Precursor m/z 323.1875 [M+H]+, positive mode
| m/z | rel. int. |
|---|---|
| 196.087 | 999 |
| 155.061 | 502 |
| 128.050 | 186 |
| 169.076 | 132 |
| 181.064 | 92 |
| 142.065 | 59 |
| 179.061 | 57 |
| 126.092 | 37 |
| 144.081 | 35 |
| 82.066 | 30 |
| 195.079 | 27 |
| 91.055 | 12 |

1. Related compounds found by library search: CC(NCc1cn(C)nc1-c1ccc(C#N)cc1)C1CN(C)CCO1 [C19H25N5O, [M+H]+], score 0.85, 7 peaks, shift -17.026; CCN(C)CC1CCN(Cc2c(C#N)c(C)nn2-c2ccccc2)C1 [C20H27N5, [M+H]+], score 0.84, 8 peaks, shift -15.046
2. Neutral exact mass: 322.1794
3. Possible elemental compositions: C16H23FN4O2 (-0.9 ppm), C19H22N4O (+2.7 ppm), C18H27ClN2O (-3.0 ppm), C11H26N6O3S (+4.7 ppm), C16H26N4OS (-7.8 ppm); 24 CHNOPSFCl formulas within 10 ppm
4. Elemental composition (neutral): C19H22N4O
5. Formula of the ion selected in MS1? C19H23N4O+
6. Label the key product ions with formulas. 196.087 C12H10N3+; 179.061 C12H7N2+; 169.076 C11H9N2+; 155.061 C10H7N2+; 142.065 C10H8N+
7. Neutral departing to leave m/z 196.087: C7H13NO
8. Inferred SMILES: Cc1nn(-c2ccccc2)c(CN2CCC3CCC(O)C32)c1C#N
9. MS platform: Bruker timsTOF Pro 2
10. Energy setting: 40 eV
11. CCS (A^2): 178.4
